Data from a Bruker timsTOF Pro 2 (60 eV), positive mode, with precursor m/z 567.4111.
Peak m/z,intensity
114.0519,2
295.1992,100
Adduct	[2M+Na]+
Neutral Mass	272.2100
Formula	C14H28N2O3
Smiles	CC(C)C1CCCC(NC(=O)NC(CO)CO)CC1
